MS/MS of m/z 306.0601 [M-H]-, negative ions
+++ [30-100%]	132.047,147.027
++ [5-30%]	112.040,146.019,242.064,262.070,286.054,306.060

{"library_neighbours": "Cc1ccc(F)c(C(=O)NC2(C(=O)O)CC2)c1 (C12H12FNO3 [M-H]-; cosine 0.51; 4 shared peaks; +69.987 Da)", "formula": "C15H14FNO3S", "precursor_ion": "C15H13FNO3S-", "fragments": "286.054 C15H12NO3S-; 262.070 C14H13FNOS-; 242.064 C14H12NOS-; 147.027 C9H7S-; 146.019 C9H6S-; 132.047 C5H7FNO2-; 112.040 C5H6NO2-", "rdbe": "9", "smiles": "O=C(Cc1csc2ccccc12)N1CCC(F)(C(=O)O)C1", "name": "1-[2-(1-benzothiophen-3-yl)acetyl]-3-fluoropyrrolidine-3-carboxylic acid", "instrument": "Bruker timsTOF Pro 2", "collision_energy": "20/40/60 eV combined", "ccs": "175.2"}
